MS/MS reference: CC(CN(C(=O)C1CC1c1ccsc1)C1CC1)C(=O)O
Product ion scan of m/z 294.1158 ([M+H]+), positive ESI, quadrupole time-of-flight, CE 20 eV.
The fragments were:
294.1129   2 | 276.1057   18 [C15H18NO2S+] | 220.0798   2 [C12H14NOS+] | 151.0217   100 [C8H7OS+] | 144.1022   67 [C7H14NO2+] | 133.0113   3 [C8H5S+] | 126.0920   24 [C7H12NO+] | 123.0263   5 [C7H7S+] | 70.0655   11 [C4H8N+]
